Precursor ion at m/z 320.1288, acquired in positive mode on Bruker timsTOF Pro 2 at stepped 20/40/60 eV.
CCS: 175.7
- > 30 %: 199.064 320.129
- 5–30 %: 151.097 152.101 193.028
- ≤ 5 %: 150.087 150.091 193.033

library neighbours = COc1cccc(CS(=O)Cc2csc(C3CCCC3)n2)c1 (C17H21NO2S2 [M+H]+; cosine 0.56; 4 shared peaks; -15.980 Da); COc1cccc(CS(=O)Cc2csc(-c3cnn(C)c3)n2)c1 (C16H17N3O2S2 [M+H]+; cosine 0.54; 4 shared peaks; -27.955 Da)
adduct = [M+Na]+
neutral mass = 297.1399
candidate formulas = C15H23NO3S (-1.0 ppm), C12H24FNO4S (-4.8 ppm), C11H19N7OS (+8.1 ppm); 22 CHNOPSFCl formulas within 10 ppm
formula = C15H23NO3S
fragments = 199.064 C7H14NNaO2S+; 151.097 C7H14NNaO+
smiles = COc1cccc(CS(=O)C(C)C(=O)NC(C)(C)C)c1
name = N-tert-butyl-2-[(3-methoxyphenyl)methanesulfinyl]propanamide
